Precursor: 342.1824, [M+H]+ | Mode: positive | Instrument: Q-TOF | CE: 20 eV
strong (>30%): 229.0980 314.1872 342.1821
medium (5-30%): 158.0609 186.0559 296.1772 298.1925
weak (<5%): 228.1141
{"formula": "C19H23N3O3", "smiles": "COc1ccc2nc(C(=O)N3CCNC(=O)C3CC(C)C)ccc2c1"}
